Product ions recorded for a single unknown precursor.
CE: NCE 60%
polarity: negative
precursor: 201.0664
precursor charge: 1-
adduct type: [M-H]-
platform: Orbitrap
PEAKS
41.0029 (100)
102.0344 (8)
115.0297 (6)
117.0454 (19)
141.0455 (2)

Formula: C11H10N2O2
Smiles: N#Cc1ccccc1N1CC(C(=O)O)C1
